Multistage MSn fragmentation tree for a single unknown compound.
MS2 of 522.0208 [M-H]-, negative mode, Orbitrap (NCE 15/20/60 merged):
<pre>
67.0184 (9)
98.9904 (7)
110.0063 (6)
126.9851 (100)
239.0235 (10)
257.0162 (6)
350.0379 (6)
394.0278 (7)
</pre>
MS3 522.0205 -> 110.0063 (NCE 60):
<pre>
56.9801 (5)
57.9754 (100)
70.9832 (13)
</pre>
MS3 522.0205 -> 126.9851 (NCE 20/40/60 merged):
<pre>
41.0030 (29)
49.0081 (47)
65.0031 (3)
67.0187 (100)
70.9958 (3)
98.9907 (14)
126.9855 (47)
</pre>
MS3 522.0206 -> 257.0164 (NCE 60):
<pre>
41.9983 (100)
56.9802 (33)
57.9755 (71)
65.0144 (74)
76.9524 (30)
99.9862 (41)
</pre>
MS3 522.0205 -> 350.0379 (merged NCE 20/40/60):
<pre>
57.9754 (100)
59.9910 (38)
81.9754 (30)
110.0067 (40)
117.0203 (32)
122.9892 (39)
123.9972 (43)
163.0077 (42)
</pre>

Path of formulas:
C19H16N5O7S3- -(C14H12N4O7S2)-> C5H4NS-
C19H16N5O7S3- -(C14H13N5O5S2)-> C5H3O2S-
1. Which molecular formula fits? C19H17N5O7S3
2. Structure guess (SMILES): C(=O)(O)C1=C(CSC(=O)c2ccco2)CSC2C(NC(=O)C(=NOC)c3csc(N)n3)C(=O)N12
3. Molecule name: Ceftiofur
